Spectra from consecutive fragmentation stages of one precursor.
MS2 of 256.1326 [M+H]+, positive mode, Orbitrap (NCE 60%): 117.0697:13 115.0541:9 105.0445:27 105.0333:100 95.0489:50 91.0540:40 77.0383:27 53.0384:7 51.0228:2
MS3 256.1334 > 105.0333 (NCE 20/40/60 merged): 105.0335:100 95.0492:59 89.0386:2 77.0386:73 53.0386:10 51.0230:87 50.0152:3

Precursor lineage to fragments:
C16H18NO2+ -(C9H13NO)-> C7H5O+
Elemental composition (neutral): C16H17NO2. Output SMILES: O=C(NC(CO)Cc1ccccc1)c1ccccc1. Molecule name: N-benzoylphenylalaninol.
